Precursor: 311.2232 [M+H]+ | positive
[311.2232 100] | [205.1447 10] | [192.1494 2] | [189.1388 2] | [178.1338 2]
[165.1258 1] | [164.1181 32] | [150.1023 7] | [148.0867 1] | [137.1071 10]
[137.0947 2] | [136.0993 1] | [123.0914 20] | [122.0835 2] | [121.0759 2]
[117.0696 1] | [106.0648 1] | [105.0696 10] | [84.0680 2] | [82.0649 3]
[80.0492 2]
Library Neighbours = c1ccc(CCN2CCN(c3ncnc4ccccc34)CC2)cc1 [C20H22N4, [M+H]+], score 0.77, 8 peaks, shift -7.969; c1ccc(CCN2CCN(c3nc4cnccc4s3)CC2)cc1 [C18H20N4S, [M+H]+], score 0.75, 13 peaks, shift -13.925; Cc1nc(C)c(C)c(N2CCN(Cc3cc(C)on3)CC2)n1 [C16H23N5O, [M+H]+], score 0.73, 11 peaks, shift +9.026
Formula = C19H26N4
Precursor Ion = C19H27N4+
Smiles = Cc1nc(C)c(C)c(N2CCN(CCc3ccccc3)CC2)n1
Instrument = Orbitrap ID-X
Collision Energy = NCE 20/45/60 merged
